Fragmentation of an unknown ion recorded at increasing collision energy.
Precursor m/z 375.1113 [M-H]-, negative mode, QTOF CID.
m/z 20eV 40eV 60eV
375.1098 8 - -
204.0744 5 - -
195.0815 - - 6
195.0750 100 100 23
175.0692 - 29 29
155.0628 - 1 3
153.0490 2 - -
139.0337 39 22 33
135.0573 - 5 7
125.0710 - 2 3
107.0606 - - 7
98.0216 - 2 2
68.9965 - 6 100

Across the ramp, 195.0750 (C7H10F3N2O-) is the base peak at the low end and 68.9965 (CF3-) at the high end.
1. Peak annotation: 195.0750 C7H10F3N2O-, 175.0692 C7H9F2N2O-, 139.0337 C6H7N2S-, 68.9965 CF3-
2. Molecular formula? C15H19F3N4O2S
3. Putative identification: 1-{2-[(4,6-dimethylpyrimidin-2-yl)sulfanyl]acetyl}-N-(2,2,2-trifluoroethyl)pyrrolidine-2-carboxamide
4. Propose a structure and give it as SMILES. Cc1cc(C)nc(SCC(=O)N2CCCC2C(=O)NCC(F)(F)F)n1
